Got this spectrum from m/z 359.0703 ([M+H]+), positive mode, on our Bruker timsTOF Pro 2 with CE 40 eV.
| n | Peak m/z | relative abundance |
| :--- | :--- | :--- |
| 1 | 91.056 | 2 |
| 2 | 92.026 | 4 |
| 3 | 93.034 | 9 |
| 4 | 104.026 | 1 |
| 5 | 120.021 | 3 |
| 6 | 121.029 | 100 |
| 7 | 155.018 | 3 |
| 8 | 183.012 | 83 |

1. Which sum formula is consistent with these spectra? C17H14N2O5S
2. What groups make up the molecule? benzene ring
3. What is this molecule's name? 3-(2,3-dihydro-1,4-benzodioxin-6-yl)-5-(4-methanesulfonylphenyl)-1,2,4-oxadiazole
4. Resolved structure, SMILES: CS(=O)(=O)c1ccc(-c2nc(-c3ccc4c(c3)OCCO4)no2)cc1
